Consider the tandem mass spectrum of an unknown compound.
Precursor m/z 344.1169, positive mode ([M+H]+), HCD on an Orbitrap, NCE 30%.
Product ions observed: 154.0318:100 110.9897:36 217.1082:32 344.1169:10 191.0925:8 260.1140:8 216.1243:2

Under [M+H]+, neutral M equals 344.1169 - 1.0073 = 343.1096 Da.
The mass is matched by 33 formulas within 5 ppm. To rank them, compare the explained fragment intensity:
C11H18ClN9S +0.5 ppm, 100%
C16H17N5O2S -2.0 ppm, 100%
C8H19ClFN9OS -2.8 ppm, 100%
C13H21ClF3N3S -0.2 ppm, 99%
C10H23Cl2N7S -4.8 ppm, 99%
Same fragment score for C16H17N5O2S and C11H18ClN9S; reported formula C16H17N5O2S (error -2.0 ppm, RDBE 11).
Fragments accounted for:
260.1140 C12H14N5O2+, loss of C4H4S
217.1082 C11H13N4O+, loss of C5H5NOS
191.0925 C9H11N4O+, loss of C7H7NOS
154.0318 C7H8NOS+, loss of C9H10N4O
110.9897 C5H3OS+, loss of C11H15N5O
Interpreted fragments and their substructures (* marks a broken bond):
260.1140 *C(=O)NCCn1nc(-n2nc(C)cc2C)ccc1=O
217.1082 *CCn1nc(-n2nc(C)cc2C)ccc1=O
191.0925 *n1nc(-n2nc(C)cc2C)ccc1=O
154.0318 *CCNC(=O)c1cccs1
Formula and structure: C16H17N5O2S; Cc1cc(C)n(-c2ccc(=O)n(CCNC(=O)c3cccs3)n2)n1
